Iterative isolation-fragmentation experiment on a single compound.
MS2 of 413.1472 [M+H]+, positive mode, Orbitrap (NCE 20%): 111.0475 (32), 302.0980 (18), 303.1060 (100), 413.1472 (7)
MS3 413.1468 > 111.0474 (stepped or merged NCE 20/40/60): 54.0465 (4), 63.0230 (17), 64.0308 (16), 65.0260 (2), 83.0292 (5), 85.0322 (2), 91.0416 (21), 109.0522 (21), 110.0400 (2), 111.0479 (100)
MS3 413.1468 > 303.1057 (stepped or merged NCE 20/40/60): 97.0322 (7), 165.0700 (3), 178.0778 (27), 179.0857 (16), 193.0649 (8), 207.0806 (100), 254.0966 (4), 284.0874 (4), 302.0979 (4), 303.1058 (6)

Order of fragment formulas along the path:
C26H19F2N2O+ -(C20H13FNO)-> C6H6FN+
C26H19F2N2O+ -(C6H5FN)-> C20H14FNO+
Q: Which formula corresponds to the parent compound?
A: C26H18F2N2O
Q: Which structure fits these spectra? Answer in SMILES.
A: O=C1c2ccccc2C(Cc2ccnc(F)c2)(Cc2ccnc(F)c2)c2ccccc21
